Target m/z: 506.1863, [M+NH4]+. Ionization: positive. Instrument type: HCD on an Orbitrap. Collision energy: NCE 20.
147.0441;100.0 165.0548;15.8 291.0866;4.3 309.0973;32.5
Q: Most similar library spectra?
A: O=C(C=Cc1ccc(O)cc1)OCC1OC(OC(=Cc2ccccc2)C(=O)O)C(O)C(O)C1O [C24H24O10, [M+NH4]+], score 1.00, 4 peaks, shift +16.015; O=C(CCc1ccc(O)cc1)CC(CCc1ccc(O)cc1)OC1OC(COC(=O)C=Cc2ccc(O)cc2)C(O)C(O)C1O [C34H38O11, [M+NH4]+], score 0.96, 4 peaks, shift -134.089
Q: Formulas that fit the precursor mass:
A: C21H28O13 (-1.1 ppm), C17H27ClF6N2O5 (+2.5 ppm), C11H29Cl2F2N10O3P (+3.7 ppm), C18H35Cl2N4O3PS (-4.1 ppm), C27H25N2O5P (+4.8 ppm); 201 CHNOPSFCl formulas within 5 ppm
Q: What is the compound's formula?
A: C21H28O13
Q: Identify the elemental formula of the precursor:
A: C21H32NO13+
Q: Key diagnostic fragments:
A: 147.0441 = coumaroyl acylium
Q: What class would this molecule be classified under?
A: Cinnamic acids and derivatives / Hydroxycinnamic acids and derivatives
Q: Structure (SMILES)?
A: O=C(C=Cc1ccc(O)cc1)OCC1OC(O)C(OC2OC(CO)C(O)C(O)C2O)C(O)C1O
